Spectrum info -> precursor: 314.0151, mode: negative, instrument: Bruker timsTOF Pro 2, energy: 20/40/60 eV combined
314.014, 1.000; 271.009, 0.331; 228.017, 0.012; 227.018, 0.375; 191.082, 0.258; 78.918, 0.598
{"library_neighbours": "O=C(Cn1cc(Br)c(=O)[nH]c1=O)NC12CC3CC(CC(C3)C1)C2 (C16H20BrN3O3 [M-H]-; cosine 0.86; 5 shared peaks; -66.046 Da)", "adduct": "[M-H]-", "neutral_mass": "315.0219", "formula": "C11H14BrN3O3", "precursor_ion": "C11H13BrN3O3-", "fragments": "78.918 Br-", "rdbe": "6", "groups": "amide, pyrimidine, aryl bromide", "smiles": "CC1CC1CNC(=O)Cn1cc(Br)c(=O)[nH]c1=O"}
